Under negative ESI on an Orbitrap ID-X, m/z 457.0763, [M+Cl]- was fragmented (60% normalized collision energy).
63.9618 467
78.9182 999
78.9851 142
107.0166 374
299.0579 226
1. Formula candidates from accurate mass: C20H23ClN2O4S (+0.5 ppm), C13H14F4N8O4 (-1.2 ppm), C16H21F6O4P (-3.0 ppm), C26H18N2O2S (-4.7 ppm); 121 CHNOPSFCl formulas within 5 ppm
2. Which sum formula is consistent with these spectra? C20H23ClN2O4S
3. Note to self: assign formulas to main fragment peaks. 107.0166 C3H7O2S-, 63.9618 O2S-
4. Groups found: amide; methoxy; aniline nitrogen; sulfonamide; benzene ring; aryl chloride
5. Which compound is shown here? 5-chloro-2-methoxy-N-[1-(propane-1-sulfonyl)-1,2,3,4-tetrahydroquinolin-6-yl]benzamide
6. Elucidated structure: CCCS(=O)(=O)N1CCCc2cc(NC(=O)c3cc(Cl)ccc3OC)ccc21
